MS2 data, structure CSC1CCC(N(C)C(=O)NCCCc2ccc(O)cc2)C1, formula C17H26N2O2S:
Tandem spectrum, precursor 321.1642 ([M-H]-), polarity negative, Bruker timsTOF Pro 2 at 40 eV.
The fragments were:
176.0720:999 [C10H10NO2-]  119.0497:938 [C8H7O-]  207.1144:231 [C11H15N2O2-]  150.0938:162  121.0662:50 [C8H9O-]  106.0401:36 [C7H6O-]  176.9872:20
